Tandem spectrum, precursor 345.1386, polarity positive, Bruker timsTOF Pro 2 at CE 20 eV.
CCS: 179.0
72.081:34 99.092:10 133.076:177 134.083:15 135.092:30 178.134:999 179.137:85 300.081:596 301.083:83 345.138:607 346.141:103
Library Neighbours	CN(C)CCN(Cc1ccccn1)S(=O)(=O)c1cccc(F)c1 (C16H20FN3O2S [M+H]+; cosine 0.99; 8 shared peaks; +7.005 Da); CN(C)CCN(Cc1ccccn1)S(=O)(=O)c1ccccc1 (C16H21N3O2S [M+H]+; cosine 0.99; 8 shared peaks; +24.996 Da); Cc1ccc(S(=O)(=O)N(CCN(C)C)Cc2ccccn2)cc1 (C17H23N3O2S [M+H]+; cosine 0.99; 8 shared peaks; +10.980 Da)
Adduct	[M+H]+
Candidate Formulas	C17H20N4O2S (+1.8 ppm), C13H20N4O7 (-5.4 ppm), C11H23Cl2FN6O (+5.5 ppm), C10H20F3N6O2P (-7.0 ppm), C14H16N8O3 (-9.3 ppm); 72 CHNOPSFCl formulas within 10 ppm
Formula	C17H20N4O2S
Precursor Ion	C17H21N4O2S+
Name	4-cyano-N-[2-(dimethylamino)ethyl]-N-[(pyridin-2-yl)methyl]benzene-1-sulfonamide
Smiles	CN(C)CCN(Cc1ccccn1)S(=O)(=O)c1ccc(C#N)cc1
